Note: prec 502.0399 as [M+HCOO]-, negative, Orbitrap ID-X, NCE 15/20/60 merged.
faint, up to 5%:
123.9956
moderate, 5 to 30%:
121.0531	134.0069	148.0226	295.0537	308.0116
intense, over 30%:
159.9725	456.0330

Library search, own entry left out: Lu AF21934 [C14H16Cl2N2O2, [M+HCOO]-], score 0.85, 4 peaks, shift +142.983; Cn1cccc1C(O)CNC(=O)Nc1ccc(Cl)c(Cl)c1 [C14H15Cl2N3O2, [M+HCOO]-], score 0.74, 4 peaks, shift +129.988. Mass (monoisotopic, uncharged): 457.0419. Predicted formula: C22H17Cl2N3O2S. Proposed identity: diflapolin. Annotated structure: Cc1cc(OCc2nc3ccccc3s2)ccc1NC(=O)Nc1ccc(Cl)c(Cl)c1.
